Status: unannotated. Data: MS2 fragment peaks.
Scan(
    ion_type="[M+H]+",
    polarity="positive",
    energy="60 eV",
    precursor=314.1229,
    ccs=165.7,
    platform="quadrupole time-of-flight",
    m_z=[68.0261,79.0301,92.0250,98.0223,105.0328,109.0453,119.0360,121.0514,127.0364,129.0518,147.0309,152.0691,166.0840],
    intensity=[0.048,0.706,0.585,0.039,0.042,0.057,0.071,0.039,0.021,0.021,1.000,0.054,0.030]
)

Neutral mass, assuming [M+H]+: 314.1229 - 1.0073 = 313.1156 Da.
Mass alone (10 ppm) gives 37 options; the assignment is C13H14F3N5O, error +1.8 ppm, RDBE 8.
Which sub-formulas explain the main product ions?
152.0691 C6H9F3N+, loss of C7H6N4O
147.0309 C6H3N4O+, loss of C7H12F3N
121.0514 C5H5N4+, loss of C8H10F3NO
105.0328 C7H5O+, loss of C6H10F3N5
98.0223 C2H3F3N+, loss of C11H12N4O
Candidate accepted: O=C(c1nc2ncccn2n1)N1CCCCCC1C(F)(F)F, C13H14F3N5O.
